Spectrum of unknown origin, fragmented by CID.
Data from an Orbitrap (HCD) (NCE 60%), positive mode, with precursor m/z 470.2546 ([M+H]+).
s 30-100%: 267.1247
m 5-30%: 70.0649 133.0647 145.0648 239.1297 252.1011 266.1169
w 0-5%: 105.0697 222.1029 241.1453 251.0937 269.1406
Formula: C28H31N5O2
Smiles: C1Cc2c(O)cccc2C1N1C(=O)C(C)(C)c2cnc(Nc3cccc(CN4CCCC4)c3)nc21
